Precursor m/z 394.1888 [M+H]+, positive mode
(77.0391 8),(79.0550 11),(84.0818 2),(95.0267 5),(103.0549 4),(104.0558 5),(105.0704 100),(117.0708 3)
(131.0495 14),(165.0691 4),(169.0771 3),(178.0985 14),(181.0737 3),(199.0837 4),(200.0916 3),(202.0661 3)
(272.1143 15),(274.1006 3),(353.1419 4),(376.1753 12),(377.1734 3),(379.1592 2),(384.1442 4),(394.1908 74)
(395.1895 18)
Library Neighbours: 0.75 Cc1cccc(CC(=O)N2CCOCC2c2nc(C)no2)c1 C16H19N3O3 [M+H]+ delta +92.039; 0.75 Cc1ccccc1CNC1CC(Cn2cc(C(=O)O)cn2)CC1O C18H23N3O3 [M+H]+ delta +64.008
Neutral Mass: 393.1801
Candidate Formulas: C10H26ClF2N9O3 (0.0 ppm), C21H23N5O3 (+3.6 ppm), C16H23F4N5O2 (+7.0 ppm), C16H32ClN5S2 (+7.0 ppm); 80 CHNOPSFCl formulas within 10 ppm
Formula: C21H23N5O3
Precursor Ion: C21H24N5O3+
Fragments: 272.1143 C13H14N5O2+, 178.0985 C9H12N3O+, 105.0704 C8H9+, 103.0549 C8H7+, 79.0550 C6H7+, 77.0391 C6H5+
Diagnostic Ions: 84.0818 = tetrahydropyridinium (piperidine type), 77.0391 = phenyl
Name: 1-{1-[1-(2-phenylethyl)-1H-pyrazole-5-carbonyl]piperidin-4-yl}-1H-pyrazole-4-carboxylic acid
Smiles: O=C(O)c1cnn(C2CCN(C(=O)c3ccnn3CCc3ccccc3)CC2)c1
Instrument: Bruker timsTOF Pro 2
Collision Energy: stepped 20/40/60 eV
Ccs: 197.6
